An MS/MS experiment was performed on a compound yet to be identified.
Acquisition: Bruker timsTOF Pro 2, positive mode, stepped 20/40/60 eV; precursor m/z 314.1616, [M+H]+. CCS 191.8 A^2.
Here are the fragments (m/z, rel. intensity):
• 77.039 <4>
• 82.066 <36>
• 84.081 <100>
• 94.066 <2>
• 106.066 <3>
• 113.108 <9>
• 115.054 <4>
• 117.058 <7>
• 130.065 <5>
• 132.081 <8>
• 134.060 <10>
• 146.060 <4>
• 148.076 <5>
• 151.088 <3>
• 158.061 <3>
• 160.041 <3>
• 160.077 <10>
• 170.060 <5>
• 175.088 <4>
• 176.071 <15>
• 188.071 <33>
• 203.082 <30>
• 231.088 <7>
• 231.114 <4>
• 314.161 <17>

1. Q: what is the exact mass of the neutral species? 313.1539
2. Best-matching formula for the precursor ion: C16H20N5O2+
3. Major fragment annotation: 231.088 C11H11N4O2+; 148.076 C9H10NO+; 146.060 C9H8NO+; 134.060 C8H8NO+; 130.065 C9H8N+; 117.058 C8H7N+; 84.081 C5H10N+; 82.066 C5H8N+
4. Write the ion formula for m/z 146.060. C9H8NO+
5. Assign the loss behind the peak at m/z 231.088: C5H9N
6. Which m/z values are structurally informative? 84.081 = tetrahydropyridinium (piperidine type), 77.039 = phenyl
7. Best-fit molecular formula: C16H19N5O2
8. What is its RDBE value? 10
9. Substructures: amide, secondary amine, benzene ring, piperidine
10. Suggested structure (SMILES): O=C(Nc1ccc2c(c1)CCO2)c1cn(C2CCNCC2)nn1
